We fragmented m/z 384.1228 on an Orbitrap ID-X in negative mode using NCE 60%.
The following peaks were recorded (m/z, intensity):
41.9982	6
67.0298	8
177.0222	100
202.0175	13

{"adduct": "[M-H]-", "formula": "C19H20ClN5O2", "groups": "amide; alcohol; benzene ring; imidazole; pyrazole; aryl chloride", "smiles": "O=C(NC1CC(Cn2ccnc2)CC1O)c1cn[nH]c1-c1ccc(Cl)cc1"}
